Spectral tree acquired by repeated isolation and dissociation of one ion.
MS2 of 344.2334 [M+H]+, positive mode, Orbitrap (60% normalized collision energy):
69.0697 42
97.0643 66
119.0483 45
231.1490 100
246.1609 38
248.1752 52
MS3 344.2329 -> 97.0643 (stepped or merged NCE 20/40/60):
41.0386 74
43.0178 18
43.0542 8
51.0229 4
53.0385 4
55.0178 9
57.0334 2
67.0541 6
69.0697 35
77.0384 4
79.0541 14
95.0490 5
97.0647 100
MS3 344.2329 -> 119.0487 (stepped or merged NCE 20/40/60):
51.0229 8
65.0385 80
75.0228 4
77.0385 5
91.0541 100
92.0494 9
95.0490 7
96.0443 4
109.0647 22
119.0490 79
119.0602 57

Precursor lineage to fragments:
C20H30N3O2+ -(C14H21N3O)-> C6H9O+
C20H30N3O2+ -(C12H23N3O)-> C8H7O+
What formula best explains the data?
C20H29N3O2
Identify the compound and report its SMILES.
c1(C2CCN(C(=O)C3CC3(C)C)CC2)nccc(C2CCOCC2)n1
